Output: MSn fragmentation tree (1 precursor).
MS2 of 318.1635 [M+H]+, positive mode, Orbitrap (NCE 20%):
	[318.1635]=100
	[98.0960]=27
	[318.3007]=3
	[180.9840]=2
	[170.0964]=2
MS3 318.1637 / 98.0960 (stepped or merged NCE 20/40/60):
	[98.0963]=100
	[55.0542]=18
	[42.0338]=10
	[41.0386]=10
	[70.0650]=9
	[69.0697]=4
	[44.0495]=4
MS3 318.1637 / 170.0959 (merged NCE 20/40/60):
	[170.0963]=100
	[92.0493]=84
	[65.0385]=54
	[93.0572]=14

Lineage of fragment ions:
C17H24N3OS+, minus C11H12N2OS gives C6H12N+
{"formula": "C17H23N3OS", "smiles": "N#Cc1c(NC(=O)CN2CCCCC2)sc2c1CCCCC2", "name": "N-(3-cyano-5,6,7,8-tetrahydro-4H-cyclohepta[b]thien-2-yl)-2-(1-piperidinyl)acetamide"}
